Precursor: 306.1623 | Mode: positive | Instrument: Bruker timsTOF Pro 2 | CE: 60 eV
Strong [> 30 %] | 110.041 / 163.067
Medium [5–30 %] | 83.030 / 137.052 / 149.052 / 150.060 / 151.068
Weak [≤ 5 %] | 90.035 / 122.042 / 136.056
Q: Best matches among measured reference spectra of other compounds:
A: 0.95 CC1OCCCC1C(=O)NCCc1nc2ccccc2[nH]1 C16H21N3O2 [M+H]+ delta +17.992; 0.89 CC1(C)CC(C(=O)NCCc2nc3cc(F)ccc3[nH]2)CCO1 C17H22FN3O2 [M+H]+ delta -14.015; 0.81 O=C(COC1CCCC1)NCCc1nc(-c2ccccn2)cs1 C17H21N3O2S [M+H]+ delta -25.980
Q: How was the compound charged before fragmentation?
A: [M+H]+
Q: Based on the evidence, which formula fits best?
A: C16H20FN3O2
Q: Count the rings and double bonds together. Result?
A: 8
Q: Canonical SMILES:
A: C(=O)(NCCc1nc2cc(F)ccc2[nH]1)C1CCCOC1C
Q: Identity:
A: N-[2-(5-fluoro-1H-1,3-benzodiazol-2-yl)ethyl]-2-methyloxane-3-carboxamide
